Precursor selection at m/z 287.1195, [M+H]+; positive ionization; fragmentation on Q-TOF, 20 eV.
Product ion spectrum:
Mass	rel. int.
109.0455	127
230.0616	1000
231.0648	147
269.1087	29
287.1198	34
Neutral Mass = 286.1118
Precursor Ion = C16H16FN2O2+
Fragments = 230.0616 C13H9FNO2+, 109.0455 C7H6F+
Diagnostic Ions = 109.0455 = fluorobenzyl
Formula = C16H15FN2O2
Rdbe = 10
Groups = amide, benzene ring, pyridine, aryl fluoride
Smiles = O=C(NC1CC1)c1cccnc1OCc1ccccc1F
